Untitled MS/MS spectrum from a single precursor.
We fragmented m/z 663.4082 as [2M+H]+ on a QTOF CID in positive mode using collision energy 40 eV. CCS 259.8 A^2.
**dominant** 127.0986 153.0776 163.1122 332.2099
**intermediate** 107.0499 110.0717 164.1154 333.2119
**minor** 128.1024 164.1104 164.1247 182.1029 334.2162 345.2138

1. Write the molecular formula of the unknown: C17H25N5O2
2. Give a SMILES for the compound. CCn1cnnc1CNC(=O)NCc1ccc(OCC(C)C)cc1
